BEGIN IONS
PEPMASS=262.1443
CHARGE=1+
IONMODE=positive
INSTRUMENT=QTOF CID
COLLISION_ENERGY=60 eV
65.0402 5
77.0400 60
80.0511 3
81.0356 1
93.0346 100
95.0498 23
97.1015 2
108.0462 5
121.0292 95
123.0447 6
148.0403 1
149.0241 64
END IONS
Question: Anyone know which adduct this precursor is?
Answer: [M+H]+
Question: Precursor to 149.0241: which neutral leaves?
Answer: C7H15N
Question: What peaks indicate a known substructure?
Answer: 77.0400 = phenyl
Question: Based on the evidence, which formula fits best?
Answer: C15H19NO3
Question: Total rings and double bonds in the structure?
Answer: 7
Question: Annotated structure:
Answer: c1(C(=O)NC2CCCC2(C)C)ccc2c(c1)OCO2
